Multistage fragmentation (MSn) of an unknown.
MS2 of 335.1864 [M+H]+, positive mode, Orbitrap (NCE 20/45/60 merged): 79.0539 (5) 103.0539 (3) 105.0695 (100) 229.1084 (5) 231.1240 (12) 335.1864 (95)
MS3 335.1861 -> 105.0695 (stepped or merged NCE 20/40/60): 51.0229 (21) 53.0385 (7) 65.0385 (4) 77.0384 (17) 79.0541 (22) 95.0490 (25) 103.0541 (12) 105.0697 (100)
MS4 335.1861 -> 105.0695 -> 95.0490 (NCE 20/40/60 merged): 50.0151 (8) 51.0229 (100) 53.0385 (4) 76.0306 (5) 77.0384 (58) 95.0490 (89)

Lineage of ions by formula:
C20H23N4O+ -(C12H14N4O)-> C8H9+
formula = C20H22N4O
smiles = Cc1ccc(CNc2nnc(N3CCOCC3)c3ccccc23)cc1
name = N-[(4-METHYLPHENYL)METHYL]-4-(MORPHOLIN-4-YL)PHTHALAZIN-1-AMINE
